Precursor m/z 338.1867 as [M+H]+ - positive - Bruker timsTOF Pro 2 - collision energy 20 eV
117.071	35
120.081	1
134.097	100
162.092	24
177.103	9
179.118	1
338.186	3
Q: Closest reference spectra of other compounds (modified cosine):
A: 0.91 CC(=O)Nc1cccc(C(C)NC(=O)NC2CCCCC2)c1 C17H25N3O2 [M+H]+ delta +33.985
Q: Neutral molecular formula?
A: C20H23N3O2
Q: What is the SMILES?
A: C(C)(NC(=O)NC1Cc2ccccc2C1)c1cccc(NC(C)=O)c1
